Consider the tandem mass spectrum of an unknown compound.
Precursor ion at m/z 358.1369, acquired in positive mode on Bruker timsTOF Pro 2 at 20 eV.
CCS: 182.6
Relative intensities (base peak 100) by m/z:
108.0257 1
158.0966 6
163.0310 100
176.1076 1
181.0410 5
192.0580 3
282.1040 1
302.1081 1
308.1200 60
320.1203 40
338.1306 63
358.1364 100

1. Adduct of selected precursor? [M+H]+
2. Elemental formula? C19H17F2N3O2
3. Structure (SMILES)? C1(F)(CO)CN(C(=O)c2cc(F)cc3[nH]cnc23)CC1c1ccccc1
